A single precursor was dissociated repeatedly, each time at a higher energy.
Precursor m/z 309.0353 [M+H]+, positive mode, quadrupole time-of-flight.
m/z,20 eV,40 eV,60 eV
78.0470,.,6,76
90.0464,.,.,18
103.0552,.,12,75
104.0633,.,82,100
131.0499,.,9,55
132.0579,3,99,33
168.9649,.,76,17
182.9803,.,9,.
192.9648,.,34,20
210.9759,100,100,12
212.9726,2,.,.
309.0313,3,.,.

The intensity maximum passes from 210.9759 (C9H8BrO+) at low energy to 104.0633 (C8H8+) at high energy.
fragments: 210.9759 C9H8BrO+; 192.9648 C9H6Br+; 168.9649 C7H6Br+; 131.0499 C9H7O+; 104.0633 C8H8+; 103.0552 C8H7+
formula: C12H13BrN4O
smiles: CCc1ccc(Br)cc1C(=O)NCc1c[nH]nn1
